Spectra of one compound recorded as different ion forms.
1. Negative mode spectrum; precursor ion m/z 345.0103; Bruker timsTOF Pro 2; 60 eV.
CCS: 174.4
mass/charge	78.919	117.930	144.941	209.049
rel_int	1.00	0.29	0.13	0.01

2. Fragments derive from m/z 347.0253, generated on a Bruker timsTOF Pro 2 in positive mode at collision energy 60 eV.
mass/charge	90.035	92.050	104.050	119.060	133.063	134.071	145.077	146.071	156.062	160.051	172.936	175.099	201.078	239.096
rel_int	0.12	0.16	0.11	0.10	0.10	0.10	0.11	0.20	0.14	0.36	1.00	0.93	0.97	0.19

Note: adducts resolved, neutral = 346.0176 from 345.0103 as [M-H]-, 346.0180 from 347.0253 as [M+H]+.
Formula	C13H11BrN6O
Fragments	from the [M+H]+ precursor, 201.078 C10H9N4O+; 175.099 C9H11N4+; 172.936 C4H2BrN2O+; 146.071 C8H8N3+; 92.050 C6H6N+
Smiles	c1(-c2nncn2C)cccc(NC(=O)c2[nH]ncc2Br)c1
Name	4-bromo-N-[3-(4-methyl-4H-1,2,4-triazol-3-yl)phenyl]-1H-pyrazole-5-carboxamide
